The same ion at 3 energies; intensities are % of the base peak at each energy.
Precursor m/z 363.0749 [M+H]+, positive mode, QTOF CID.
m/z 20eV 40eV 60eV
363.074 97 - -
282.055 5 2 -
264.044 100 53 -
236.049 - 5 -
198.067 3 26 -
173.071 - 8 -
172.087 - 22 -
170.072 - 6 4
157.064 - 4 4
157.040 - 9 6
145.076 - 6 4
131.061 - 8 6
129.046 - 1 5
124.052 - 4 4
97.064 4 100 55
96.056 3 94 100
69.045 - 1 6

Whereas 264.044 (C11H10N3O3S+) is the most intense fragment under gentle conditions, 96.056 (C4H6N3+) prevails under harsh ones.
fragments	264.044 C11H10N3O3S+, 96.056 C4H6N3+
formula	C13H13F3N4O3S
smiles	Cn1ccc(NS(=O)(=O)c2cccc(C(=O)NCC(F)(F)F)c2)n1
